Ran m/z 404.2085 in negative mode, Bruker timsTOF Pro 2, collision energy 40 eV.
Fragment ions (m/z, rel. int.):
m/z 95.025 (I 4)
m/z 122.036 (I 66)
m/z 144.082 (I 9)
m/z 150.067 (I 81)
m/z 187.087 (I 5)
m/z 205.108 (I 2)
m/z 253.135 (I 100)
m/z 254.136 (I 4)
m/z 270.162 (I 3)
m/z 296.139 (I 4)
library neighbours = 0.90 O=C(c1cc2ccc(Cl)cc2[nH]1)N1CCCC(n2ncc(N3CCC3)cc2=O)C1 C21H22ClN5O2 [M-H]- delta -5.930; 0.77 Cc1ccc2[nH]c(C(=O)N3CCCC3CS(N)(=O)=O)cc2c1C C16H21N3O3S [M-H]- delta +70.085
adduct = [M-H]-
candidate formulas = C23H27N5O2 (-1.7 ppm), C20H30F3NO4 (+7.6 ppm), C17H35ClF3N3S (-8.5 ppm), C16H29F2N7OS (+8.7 ppm); 63 CHNOPSFCl formulas within 10 ppm
formula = C23H27N5O2
fragments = 253.135 C16H17N2O-, 187.087 C11H11N2O-, 150.067 C7H8N3O-, 144.082 C10H10N-, 122.036 C5H4N3O-, 95.025 C4H3N2O-
smiles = Cc1cc(C)c2cc(C(=O)N3CCCC(n4ncc(N5CCC5)cc4=O)C3)[nH]c2c1
name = 5-(azetidin-1-yl)-2-[1-(4,6-dimethyl-1H-indole-2-carbonyl)piperidin-3-yl]-2,3-dihydropyridazin-3-one
